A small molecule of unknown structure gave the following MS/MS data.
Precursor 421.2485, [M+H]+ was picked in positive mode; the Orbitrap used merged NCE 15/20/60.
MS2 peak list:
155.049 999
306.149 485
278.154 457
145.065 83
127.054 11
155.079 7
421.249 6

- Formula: C26H32N2O3
- Report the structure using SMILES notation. O=C(C1CC2CCCCC2N1C(=O)c1ccc2ccccc2c1)N1CCCC(O)CC1
